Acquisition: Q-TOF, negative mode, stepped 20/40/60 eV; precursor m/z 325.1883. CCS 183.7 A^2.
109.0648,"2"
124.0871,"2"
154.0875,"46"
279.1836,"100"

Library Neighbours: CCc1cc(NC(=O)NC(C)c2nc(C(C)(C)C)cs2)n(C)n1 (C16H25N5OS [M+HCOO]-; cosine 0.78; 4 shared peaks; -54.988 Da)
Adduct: [M+HCOO]-
Candidate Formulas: C14H24N4O2 (+0.6 ppm), C11H25FN4O3 (-3.5 ppm), C12H29N2O3P (-5.3 ppm), C13H28O6 (+5.4 ppm), C13H29ClN2O2 (-5.9 ppm); 7 CHNOPSFCl formulas within 10 ppm
Formula: C14H24N4O2
Fragments: 279.1836 C14H23N4O2-; 154.0875 C8H12NO2-
Groups: alcohol; urea; pyrazole
Smiles: CCc1nn(C)cc1NC(=O)NCC1(O)CCCCC1
